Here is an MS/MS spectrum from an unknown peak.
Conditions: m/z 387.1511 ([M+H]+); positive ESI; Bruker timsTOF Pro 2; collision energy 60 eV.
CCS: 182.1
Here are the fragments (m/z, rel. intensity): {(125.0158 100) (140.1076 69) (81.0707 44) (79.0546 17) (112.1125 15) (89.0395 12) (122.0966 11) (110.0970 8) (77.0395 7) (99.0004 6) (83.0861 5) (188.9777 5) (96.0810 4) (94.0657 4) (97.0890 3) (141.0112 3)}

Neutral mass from [M+H]+: 387.1511 - 1.0073 = 386.1438 Da.
Mass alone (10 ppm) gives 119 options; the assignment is C18H27ClN2O3S, error +1.9 ppm, RDBE 6.
Here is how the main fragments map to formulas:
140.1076 C8H14NO+, loss of C10H14ClNO2S
125.0158 C7H6Cl+, loss of C11H22N2O3S; chlorobenzyl
122.0966 C8H12N+, loss of C10H16ClNO3S
112.1125 C7H14N+, loss of C11H14ClNO3S
110.0970 C7H12N+, loss of C11H16ClNO3S
89.0395 C7H5+, loss of C11H23ClN2O3S
81.0707 C6H9+, loss of C12H19ClN2O3S
79.0546 C6H7+, loss of C12H21ClN2O3S
77.0395 C6H5+, loss of C12H23ClN2O3S; phenyl
Fragment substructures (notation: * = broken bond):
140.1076 *C1COC2(CCCC2)CN1*
125.0158 *c1c(C)cccc1Cl
89.0395 *c1cccc(C)c1*
81.0707 *CC1(*)CCCC1
We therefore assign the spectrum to Cc1cccc(Cl)c1S(=O)(=O)N1CC2(CCCC2)OCC1CN(C)C, a compound of formula C18H27ClN2O3S.
